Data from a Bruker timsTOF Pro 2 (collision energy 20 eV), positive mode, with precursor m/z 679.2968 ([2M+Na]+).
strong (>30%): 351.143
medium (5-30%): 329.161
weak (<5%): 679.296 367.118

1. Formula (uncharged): C17H20N4O3
2. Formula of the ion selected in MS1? C34H40N8NaO6+
